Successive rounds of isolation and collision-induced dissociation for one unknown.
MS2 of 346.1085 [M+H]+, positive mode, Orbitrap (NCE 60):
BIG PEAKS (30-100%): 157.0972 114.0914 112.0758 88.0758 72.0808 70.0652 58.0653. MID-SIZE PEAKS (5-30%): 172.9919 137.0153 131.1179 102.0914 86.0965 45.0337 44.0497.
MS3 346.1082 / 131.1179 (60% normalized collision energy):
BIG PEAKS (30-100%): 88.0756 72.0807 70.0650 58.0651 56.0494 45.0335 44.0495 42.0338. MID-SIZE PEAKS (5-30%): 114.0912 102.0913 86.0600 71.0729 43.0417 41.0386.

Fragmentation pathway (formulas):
C15H22Cl2N3O2+, minus C9H7Cl2NO gives C6H15N2O+
Formula	C15H21Cl2N3O2
Smiles	CN1CCOC(CNC(=O)NCCc2cc(Cl)cc(Cl)c2)C1
